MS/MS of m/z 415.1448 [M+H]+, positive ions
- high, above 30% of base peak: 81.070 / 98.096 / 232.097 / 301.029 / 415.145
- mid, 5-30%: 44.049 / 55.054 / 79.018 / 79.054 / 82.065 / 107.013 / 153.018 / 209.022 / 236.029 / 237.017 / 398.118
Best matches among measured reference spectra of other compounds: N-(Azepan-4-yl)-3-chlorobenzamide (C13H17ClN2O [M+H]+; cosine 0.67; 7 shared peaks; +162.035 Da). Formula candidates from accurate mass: C17H20F6N2O3 (-0.7 ppm), C12H26F3N2O8P (-0.9 ppm), C15H25F2N2O7P (+1.9 ppm), C10H26ClF3N8S2 (+3.1 ppm), C10H26ClF2N6O5P (+3.9 ppm); 91 CHNOPSFCl formulas within 5 ppm. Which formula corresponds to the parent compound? C17H20F6N2O3. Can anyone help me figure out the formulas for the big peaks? 398.118 C17H18F6NO3+, 301.029 C11H7F6O3+, 232.097 C13H14NO3+, 98.096 C6H12N+, 81.070 C6H9+. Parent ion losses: H3N (ammonia) to 398.118. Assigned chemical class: Benzenoids > Benzene and substituted derivatives > Benzoic acids and derivatives. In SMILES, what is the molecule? O=C(NCC1CCCCN1)c1cc(OCC(F)(F)F)ccc1OCC(F)(F)F. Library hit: flecainide. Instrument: Orbitrap ID-X, MSn scans merged into one pseudo-MS2. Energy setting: NCE 20/40/45/60 merged.
